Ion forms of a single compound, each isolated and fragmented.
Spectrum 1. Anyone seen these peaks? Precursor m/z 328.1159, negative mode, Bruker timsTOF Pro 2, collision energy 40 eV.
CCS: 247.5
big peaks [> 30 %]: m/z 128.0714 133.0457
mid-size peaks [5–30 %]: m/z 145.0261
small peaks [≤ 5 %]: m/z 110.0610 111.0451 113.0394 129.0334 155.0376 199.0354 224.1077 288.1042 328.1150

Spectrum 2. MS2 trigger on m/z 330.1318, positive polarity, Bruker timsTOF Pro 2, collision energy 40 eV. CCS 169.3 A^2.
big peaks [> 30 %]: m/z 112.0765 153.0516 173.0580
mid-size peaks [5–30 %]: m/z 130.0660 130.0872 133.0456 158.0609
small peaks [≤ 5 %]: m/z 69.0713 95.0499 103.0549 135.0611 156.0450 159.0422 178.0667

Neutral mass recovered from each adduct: 329.1232 from 328.1159 as [M-H]-; 329.1245 from 330.1318 as [M+H]+.
From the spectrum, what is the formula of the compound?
C16H18F3NO3
Fragment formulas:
from the [M+H]+ precursor, 173.0580 C9H8F3+, 159.0422 C8H6F3+, 130.0872 C6H12NO2+, 112.0765 C6H10NO+
Give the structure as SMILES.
O=C(CCc1ccccc1C(F)(F)F)NC1CCC(C(=O)O)C1
